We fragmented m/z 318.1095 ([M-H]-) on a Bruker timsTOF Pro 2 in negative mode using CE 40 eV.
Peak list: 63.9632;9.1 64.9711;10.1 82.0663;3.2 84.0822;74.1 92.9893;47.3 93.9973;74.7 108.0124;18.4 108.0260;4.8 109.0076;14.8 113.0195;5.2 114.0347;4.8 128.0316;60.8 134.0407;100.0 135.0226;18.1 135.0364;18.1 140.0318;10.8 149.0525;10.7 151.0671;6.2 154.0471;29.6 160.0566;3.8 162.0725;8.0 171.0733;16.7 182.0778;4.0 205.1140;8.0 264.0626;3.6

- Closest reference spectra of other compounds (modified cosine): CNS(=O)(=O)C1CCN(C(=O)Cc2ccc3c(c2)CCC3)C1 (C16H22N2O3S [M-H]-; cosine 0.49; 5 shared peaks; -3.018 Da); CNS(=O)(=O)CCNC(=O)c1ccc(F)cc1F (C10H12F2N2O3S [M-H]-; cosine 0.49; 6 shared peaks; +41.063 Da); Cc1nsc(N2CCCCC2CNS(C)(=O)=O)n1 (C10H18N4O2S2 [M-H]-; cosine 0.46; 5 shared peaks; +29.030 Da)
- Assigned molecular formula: C13H19F2N3O2S
- SMILES: CNS(=O)(=O)N1CCN(c2ccc(F)cc2F)CCC1C
